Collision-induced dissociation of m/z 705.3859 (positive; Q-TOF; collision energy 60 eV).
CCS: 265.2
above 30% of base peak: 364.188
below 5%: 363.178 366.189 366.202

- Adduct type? [2M+Na]+
- Which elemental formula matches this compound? C21H27NO3
